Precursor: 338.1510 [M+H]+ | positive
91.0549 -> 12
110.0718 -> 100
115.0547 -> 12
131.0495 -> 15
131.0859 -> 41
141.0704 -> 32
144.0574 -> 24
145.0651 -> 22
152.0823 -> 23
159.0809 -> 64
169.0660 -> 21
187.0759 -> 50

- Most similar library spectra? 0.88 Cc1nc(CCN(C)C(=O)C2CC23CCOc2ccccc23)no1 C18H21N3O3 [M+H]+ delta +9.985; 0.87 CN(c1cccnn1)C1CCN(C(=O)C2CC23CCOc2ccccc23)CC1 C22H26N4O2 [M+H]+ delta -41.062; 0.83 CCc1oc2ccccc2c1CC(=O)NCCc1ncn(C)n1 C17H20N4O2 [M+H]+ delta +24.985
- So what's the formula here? C19H19N3O3
- Proposed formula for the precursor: C19H20N3O3+
- Write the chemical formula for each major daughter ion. 187.0759 C12H11O2+; 159.0809 C11H11O+; 152.0823 C7H10N3O+; 145.0651 C10H9O+; 144.0574 C8H6N3+; 141.0704 C11H9+; 131.0859 C10H11+; 110.0718 C5H8N3+
- Which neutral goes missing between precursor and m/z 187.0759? C7H9N3O
- Annotation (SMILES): CC(=O)Nc1cccnc1NC(=O)C1CC12CCOc1ccccc12
- Which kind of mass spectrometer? Bruker timsTOF Pro 2
- CE: 40 eV
